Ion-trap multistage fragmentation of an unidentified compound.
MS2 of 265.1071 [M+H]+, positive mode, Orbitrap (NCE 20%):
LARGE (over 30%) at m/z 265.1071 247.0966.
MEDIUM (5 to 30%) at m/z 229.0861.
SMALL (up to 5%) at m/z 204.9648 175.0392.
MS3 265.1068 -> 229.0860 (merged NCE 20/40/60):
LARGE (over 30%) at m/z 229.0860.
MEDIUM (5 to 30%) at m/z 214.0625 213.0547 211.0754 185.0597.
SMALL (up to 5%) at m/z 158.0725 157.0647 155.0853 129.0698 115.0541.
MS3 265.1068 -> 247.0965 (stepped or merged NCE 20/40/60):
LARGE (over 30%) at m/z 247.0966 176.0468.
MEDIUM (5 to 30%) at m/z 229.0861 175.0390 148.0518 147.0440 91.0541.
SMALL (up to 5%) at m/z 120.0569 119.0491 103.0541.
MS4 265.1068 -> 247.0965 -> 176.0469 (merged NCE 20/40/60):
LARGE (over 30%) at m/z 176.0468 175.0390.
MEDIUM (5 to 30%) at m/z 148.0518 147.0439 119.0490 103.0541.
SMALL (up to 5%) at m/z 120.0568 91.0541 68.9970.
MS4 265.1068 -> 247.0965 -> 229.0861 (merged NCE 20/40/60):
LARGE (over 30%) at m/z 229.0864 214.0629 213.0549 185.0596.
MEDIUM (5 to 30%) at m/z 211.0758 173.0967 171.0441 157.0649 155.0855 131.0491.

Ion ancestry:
C14H17O5+ -(H4O2)-> C14H13O3+
C14H17O5+ -(H2O)-> C14H15O4+ -(C4H7O)-> C10H8O3+
C14H17O5+ -(H2O)-> C14H15O4+ -(H2O)-> C14H13O3+
{"formula": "C14H16O5", "class": "Coumarins and derivatives", "np_class": "Shikimates and Phenylpropanoids; Coumarins; Simple coumarins", "smiles": "Oc1cc2oc(=O)ccc2cc1CC(O)C(C)(C)O", "name": "(+)-Peusedanol"}
